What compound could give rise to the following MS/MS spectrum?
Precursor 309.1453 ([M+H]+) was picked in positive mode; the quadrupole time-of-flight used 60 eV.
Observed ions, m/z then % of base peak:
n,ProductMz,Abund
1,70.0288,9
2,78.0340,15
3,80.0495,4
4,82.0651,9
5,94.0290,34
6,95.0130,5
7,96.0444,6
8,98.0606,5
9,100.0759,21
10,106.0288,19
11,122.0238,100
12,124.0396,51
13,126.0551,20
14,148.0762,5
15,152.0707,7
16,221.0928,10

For [M+H]+ the neutral molecule weighs 309.1453 - 1.0073 = 308.1380.
Tolerance 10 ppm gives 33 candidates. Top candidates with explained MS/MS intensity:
C15H20N2O5 +2.6 ppm, 100%
C13H17FN6O2 -5.4 ppm, 97%
C14H21N4O2P -7.1 ppm, 97%
Top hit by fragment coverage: C15H20N2O5 [+2.6 ppm, RDBE 7]
Fragments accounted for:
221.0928 C11H13N2O3+, loss of C4H8O2
126.0551 C6H8NO2+, loss of C9H13NO3
124.0396 C6H6NO2+, loss of C9H15NO3
122.0238 C6H4NO2+, loss of C9H17NO3
106.0288 C6H4NO+, loss of C9H17NO4
100.0759 C5H10NO+, loss of C10H11NO4
94.0290 C5H4NO+, loss of C10H17NO4
78.0340 C5H4N+, loss of C10H17NO5
70.0288 C3H4NO+, loss of C12H17NO4
Assigned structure CC(C)Oc1ccc(C(=O)N2CCCC(O)(C(=O)O)C2)cn1; molecular formula C15H20N2O5.
